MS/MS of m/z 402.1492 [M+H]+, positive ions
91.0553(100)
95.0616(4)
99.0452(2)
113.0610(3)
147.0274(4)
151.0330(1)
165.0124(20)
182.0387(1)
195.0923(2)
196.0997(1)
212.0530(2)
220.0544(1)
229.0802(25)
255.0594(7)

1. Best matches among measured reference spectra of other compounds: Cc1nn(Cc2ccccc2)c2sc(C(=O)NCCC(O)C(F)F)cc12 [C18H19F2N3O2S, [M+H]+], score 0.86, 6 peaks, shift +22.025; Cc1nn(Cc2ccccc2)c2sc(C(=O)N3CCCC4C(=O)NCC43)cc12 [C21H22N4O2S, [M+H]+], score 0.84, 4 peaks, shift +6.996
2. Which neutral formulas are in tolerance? C17H24FN3O5S (-0.4 ppm), C20H29ClFNS2 (+1.3 ppm), C20H23N3O4S (+2.5 ppm), C24H15N7 (+7.6 ppm), C16H16F5N7 (+7.9 ppm); 135 CHNOPSFCl formulas within 10 ppm
3. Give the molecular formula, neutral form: C20H23N3O4S
4. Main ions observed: 255.0594 C14H11N2OS+, 229.0802 C13H13N2S+, 165.0124 C7H5N2OS+, 113.0610 C6H9O2+, 91.0553 C7H7+
5. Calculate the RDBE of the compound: 11
6. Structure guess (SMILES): O(C)CC(C)(CC(=O)O)NC(=O)c1cc2c(C)nn(Cc3ccccc3)c2s1
7. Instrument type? Bruker timsTOF Pro 2
8. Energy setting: 40 eV
9. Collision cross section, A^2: 202.7
